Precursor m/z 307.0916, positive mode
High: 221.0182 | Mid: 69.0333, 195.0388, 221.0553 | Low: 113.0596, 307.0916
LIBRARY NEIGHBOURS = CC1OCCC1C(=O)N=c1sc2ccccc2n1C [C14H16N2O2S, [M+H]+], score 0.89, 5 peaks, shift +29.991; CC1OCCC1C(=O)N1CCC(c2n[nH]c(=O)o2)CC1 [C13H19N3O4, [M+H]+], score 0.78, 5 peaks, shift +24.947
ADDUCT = [M+H]+
NEUTRAL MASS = 306.0838
FORMULA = C15H15FN2O2S
FRAGMENTS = 221.0553 C11H10FN2S+, 221.0182 C10H6FN2OS+, 195.0388 C9H8FN2S+, 113.0596 C6H9O2+, 69.0333 C4H5O+
SMILES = c1cc(F)ccc1-c1cnc(NC(=O)C2CCOC2C)s1
NAME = N-[5-(4-fluorophenyl)-1,3-thiazol-2-yl]-2-methyloxolane-3-carboxamide
INSTRUMENT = Orbitrap ID-X
COLLISION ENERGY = 30% (normalized)
